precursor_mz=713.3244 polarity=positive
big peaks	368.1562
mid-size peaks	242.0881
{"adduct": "[2M+Na]+", "formula": "C16H22F3N3O2", "instrument": "Bruker timsTOF Pro 2", "collision_energy": "stepped 20/40/60 eV", "ccs": "244.4"}
